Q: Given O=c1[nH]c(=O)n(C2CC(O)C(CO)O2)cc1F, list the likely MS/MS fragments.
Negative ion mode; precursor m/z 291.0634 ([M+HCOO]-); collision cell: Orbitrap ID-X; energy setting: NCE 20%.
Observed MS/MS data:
44.9979:3 129.0102:4[C4H2FN2O2-] 155.0257:16[C6H4FN2O2-] 245.0571:100[C9H10FN2O5-]
